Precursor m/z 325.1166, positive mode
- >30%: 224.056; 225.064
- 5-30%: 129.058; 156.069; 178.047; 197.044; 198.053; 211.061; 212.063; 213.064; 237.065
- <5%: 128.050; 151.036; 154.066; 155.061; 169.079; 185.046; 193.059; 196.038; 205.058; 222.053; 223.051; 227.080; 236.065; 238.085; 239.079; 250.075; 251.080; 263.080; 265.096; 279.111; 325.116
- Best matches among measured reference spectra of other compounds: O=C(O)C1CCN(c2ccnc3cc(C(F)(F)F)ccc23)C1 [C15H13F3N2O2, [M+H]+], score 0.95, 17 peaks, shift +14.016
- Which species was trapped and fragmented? [M+H]+
- Neutral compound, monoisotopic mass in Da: 324.1086
- From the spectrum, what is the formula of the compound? C16H15F3N2O2
- What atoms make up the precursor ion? C16H16F3N2O2+
- Product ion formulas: 225.064 C11H8F3N2+; 224.056 C11H7F3N2+; 156.069 C10H8N2+
- Suggested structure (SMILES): CC1(C(=O)O)CCN(c2ccnc3cc(C(F)(F)F)ccc23)C1
- State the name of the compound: 3-methyl-1-[7-(trifluoromethyl)quinolin-4-yl]pyrrolidine-3-carboxylic acid
- Which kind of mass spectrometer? Bruker timsTOF Pro 2
- Collision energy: 60 eV
- CCS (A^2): 171.4
